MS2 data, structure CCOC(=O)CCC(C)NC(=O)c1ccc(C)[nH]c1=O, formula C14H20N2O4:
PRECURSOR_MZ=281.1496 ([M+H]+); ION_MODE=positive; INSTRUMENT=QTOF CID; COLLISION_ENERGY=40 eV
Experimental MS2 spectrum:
30-100%: m/z 136.040 [C7H6NO2+]
5-30%: m/z 80.050 [C5H6N+],101.060 [C5H9O2+],108.045 [C6H6NO+]
0-5%: m/z 83.049 [C5H7O+],135.056 [C7H7N2O+]
Collision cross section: 165.3
